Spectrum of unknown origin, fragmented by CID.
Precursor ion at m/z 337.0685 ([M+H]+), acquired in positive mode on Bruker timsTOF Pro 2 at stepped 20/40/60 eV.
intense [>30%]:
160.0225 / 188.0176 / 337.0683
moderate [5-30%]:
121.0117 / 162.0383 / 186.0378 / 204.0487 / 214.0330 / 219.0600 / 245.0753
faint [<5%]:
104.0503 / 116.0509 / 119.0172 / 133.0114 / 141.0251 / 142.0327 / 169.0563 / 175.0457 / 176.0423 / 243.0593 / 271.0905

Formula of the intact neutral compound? C15H16N2O3S2
Top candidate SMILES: CN(C(=O)c1cnc(-c2ccccc2)s1)C1CCS(=O)(=O)C1
Can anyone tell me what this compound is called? N-(1,1-dioxo-1lambda6-thiolan-3-yl)-N-methyl-2-phenyl-1,3-thiazole-5-carboxamide
